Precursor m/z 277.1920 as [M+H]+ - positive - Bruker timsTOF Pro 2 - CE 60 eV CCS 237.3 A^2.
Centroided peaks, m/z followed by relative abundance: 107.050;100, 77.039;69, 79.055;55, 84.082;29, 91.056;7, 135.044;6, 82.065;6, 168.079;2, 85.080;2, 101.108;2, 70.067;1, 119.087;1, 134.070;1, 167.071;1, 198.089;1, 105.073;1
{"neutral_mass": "276.1838", "precursor_ion": "C16H25N2O2+", "fragments": "107.050 C7H7O+; 79.055 C6H7+; 77.039 C6H5+", "diagnostic_ions": "91.056 = benzyl/tropylium; 77.039 = phenyl", "formula": "C16H24N2O2", "rdbe": "6", "groups": "amide; primary amine; benzene ring; pyrrolidine", "smiles": "CC(C)Oc1ccccc1CC(=O)N1CCC(CN)C1"}
